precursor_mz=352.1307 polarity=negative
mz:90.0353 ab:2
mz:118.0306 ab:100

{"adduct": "[M+HCOO]-", "formula": "C18H17N3O2", "precursor_ion": "C19H18N3O4-", "fragments": "118.0306 C7H4NO-", "smiles": "Cc1nc2ccccc2n1CC(O)COc1ccc(C#N)cc1", "instrument": "Bruker timsTOF Pro 2", "collision_energy": "60 eV", "ccs": "183.7"}
